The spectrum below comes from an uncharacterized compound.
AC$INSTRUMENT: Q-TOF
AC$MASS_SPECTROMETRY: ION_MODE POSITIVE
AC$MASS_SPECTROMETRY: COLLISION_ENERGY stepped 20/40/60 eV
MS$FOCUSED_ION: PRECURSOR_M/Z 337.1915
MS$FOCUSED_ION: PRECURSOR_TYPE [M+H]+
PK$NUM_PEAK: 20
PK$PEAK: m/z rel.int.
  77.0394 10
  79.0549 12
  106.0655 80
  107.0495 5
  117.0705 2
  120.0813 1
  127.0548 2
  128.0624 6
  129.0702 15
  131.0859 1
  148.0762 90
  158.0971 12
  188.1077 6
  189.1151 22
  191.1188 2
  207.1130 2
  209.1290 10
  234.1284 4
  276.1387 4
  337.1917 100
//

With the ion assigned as [M+H]+, the free molecule has mass 337.1915 - 1.0073 = 336.1842.
Considering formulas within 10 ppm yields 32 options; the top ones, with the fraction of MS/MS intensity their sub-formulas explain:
C21H24N2O2 +1.3 ppm, 97%
C18H25FN2O3 -2.1 ppm, 94%
C16H25ClN6 +3.9 ppm, 85%
C14H21FN8O +5.9 ppm, 92%
C18H28N2O2S -8.7 ppm, 94%
Result: C21H24N2O2 explains the most MS/MS signal at +1.3 ppm, RDBE 11.
Interpreting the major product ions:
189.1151 C12H15NO+, loss of C9H10NO
158.0971 C11H12N+, loss of C10H13NO2
148.0762 C9H10NO+, loss of C12H15NO
129.0702 C10H9+, loss of C11H16N2O2
106.0655 C7H8N+, loss of C14H17NO2
Taken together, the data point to CC(=O)Nc1cccc(CN2CCOC3(CCc4ccccc43)C2)c1 (C21H24N2O2).
